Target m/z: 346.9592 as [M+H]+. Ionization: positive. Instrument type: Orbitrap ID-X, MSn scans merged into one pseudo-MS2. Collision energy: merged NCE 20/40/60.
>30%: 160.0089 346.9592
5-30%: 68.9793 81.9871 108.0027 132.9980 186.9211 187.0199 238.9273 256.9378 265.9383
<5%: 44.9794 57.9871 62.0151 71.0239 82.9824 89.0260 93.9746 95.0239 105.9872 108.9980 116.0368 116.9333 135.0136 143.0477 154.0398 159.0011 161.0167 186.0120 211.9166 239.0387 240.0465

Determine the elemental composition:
C13H7BrN4OS
Please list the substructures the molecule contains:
furan; thiophene; pyrimidine; aryl bromide
Compound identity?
7-(5-bromo-2-thienyl)-2-(2-furyl)[1,2,4]triazolo[1,5-a]pyrimidine
Q: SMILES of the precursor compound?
c1ccoc1-c1nc2nccc(-c3ccc(Br)s3)n2n1
